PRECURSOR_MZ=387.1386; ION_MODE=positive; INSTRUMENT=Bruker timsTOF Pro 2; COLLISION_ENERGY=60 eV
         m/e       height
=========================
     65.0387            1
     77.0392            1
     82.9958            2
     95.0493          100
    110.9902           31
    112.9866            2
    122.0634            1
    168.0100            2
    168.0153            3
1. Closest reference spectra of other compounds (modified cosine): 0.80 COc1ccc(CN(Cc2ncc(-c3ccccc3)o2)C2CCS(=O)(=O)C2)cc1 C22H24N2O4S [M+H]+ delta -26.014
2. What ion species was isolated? [M+H]+
3. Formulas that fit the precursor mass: C10H23FN8O3S2 (-1.4 ppm), C20H22N2O4S (+3.4 ppm), C21H15FN6O (+5.7 ppm); 140 CHNOPSFCl formulas within 10 ppm
4. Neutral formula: C20H22N2O4S
5. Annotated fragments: 110.9902 C5H3OS+; 95.0493 C6H7O+
6. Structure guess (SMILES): Cc1ccc(CN(C)C(=O)c2ccc(C(=O)N(C)Cc3ccc(C)o3)s2)o1
